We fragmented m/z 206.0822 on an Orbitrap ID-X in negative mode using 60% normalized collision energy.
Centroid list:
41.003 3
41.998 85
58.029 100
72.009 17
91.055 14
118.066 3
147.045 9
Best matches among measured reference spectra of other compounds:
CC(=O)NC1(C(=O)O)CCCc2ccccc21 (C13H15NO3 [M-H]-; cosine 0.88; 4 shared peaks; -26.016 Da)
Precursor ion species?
[M-H]-
What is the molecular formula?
C11H13NO3
Key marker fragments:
41.998 = cyanate
Biosynthesis-based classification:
Amino acids and Peptides / Small peptides
Which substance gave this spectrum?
N-Acetyl-L-phenylalanine
Canonical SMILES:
CC(=O)NC(Cc1ccccc1)C(=O)O
Name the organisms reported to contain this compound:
Caenorhabditis elegans
